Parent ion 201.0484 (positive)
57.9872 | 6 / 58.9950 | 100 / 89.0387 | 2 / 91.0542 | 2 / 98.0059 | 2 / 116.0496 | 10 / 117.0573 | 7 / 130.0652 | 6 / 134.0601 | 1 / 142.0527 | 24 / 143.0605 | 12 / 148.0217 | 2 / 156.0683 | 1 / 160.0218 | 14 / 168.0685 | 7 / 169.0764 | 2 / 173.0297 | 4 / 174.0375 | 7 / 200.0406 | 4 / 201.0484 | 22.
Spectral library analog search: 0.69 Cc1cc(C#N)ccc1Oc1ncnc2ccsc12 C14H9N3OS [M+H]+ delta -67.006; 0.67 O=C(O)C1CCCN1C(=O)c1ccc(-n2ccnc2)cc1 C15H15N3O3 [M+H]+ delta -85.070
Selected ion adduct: [M+H]+
Candidate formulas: C6H11F2O3P (-1.3 ppm), C11H8N2S (+1.5 ppm), C7H11ClF2O2 (-2.2 ppm), C9H10FO2P (+4.4 ppm); 7 CHNOPSFCl formulas within 5 ppm
Chemical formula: C11H8N2S
Fragment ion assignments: 200.0406 C11H8N2S+; 117.0573 C8H7N+; 116.0496 C8H6N+
What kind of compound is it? Organoheterocyclic compounds > Indoles and derivatives > Indoles
Biosynthetic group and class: Alkaloids; Tryptophan alkaloids; Simple indole alkaloids
What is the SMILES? c1ccc2c(-c3nccs3)c[nH]c2c1
Annotated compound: Camalexin
Genus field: Arabidopsis
MS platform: Orbitrap ID-X
Energy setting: NCE 60
